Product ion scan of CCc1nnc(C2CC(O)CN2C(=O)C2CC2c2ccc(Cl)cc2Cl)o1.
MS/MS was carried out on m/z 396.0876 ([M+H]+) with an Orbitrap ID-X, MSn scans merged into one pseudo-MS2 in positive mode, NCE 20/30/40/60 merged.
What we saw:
30-100%: [212.9870 [C10H7Cl2O+] / 178.0181 / 115.0541 [C9H7+] / 86.0600 [C4H8NO+] / 68.0494 [C4H6N+]]
5-30%: [396.0876 [C18H20Cl2N3O3+] / 298.0400 [C14H14Cl2NO2+] / 184.1081 [C8H14N3O2+] / 150.0231 [C9H7Cl+] / 149.0152 [C9H6Cl+] / 114.0463 [C9H6+] / 99.0552 [C4H7N2O+] / 89.0385 [C7H5+] / 65.0385]
0-5%: [143.0491 [C10H7O+] / 63.0229]
